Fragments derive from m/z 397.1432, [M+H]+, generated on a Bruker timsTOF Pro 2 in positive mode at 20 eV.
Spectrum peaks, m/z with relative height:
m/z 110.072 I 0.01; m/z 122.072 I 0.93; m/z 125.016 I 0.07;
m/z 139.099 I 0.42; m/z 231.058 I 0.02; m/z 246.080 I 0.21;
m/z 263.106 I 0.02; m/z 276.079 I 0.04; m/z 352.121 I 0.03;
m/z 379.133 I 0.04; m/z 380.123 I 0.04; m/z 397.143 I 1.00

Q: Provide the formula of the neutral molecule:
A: C21H21ClN4O2
Q: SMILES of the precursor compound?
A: c1(OCc2ccc(Cl)cc2)cccc(CC(=O)NC2(c3nnc[nH]3)CCC2)c1
